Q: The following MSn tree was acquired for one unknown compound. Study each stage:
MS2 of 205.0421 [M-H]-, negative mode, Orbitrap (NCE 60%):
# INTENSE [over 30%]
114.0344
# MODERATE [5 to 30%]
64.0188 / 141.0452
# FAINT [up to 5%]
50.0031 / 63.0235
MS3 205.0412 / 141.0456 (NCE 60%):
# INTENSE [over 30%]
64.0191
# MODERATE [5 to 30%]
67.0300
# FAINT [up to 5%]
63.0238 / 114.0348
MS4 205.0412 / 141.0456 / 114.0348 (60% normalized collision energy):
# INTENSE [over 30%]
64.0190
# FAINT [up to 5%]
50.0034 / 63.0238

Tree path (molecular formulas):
C10H6FN2O2-, minus CHFO2 gives C9H5N2-, minus CHN gives C8H4N-
1. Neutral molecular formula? C10H7FN2O2
2. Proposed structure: O=C(O)c1ccc(-n2cccn2)c(F)c1
